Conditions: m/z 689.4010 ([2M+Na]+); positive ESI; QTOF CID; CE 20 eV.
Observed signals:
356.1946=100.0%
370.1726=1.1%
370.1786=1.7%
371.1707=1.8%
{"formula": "C18H27N3O3", "rdbe": "7"}
